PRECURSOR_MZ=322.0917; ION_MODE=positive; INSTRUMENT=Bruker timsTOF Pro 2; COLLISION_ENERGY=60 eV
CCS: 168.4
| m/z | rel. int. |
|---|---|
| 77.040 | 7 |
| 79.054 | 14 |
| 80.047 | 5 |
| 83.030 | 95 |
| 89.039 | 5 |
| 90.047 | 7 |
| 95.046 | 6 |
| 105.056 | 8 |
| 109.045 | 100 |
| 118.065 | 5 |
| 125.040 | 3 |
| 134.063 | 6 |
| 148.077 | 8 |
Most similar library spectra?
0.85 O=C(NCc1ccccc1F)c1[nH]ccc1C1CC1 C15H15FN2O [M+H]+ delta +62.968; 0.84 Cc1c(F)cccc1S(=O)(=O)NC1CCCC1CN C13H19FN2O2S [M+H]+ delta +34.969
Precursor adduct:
[M+H-CH3OH]+
Which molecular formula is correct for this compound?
C17H20FNO4S
Main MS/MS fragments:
118.065 C8H8N+, 109.045 C7H6F+, 89.039 C7H5+, 79.054 C6H7+
Fragment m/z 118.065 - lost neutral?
C8H9FO3S
Are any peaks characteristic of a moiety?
109.045 = fluorobenzyl
Which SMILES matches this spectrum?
COCC(NS(=O)(=O)c1cccc(C)c1F)c1cccc(OC)c1
